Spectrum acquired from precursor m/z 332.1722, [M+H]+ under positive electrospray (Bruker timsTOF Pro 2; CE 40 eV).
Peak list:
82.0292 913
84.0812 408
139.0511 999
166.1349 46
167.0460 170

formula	C16H21N5O3
groups	amide, piperidine, pyrazole, pyrimidine
smiles	Cc1cnn(C2CCCN(C(=O)Cn3ccc(=O)n(C)c3=O)C2)c1
